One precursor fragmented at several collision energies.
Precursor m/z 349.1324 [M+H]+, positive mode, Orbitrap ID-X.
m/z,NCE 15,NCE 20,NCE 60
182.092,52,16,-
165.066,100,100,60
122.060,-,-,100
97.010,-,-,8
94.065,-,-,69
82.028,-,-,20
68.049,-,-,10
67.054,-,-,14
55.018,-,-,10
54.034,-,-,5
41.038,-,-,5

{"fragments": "182.092 C8H12N3O2+; 165.066 C8H9N2O2+; 82.028 C4H4NO+; 68.049 C4H6N+; 55.018 C3H3O+", "formula": "C16H20N4O3S", "smiles": "CC(Cc1ccsc1)NC(=O)NCc1cn(C2CC2)c(=O)[nH]c1=O"}
